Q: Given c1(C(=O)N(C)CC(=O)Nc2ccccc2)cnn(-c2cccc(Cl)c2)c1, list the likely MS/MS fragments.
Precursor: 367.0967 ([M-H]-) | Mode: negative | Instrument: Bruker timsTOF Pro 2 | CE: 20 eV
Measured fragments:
**tall (above 30% of base peak)** 274.039 [C13H9ClN3O2-]; 177.023 [C9H6ClN2-]; 121.041 [C6H5N2O-]
**medium (5-30%)** 248.060 [C12H11ClN3O-]; 367.098 [C19H16ClN4O2-]; 240.079; 300.091
**short (below 5%)** 126.011; 163.087 [C9H11N2O-]; 259.018
Collision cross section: 186.1
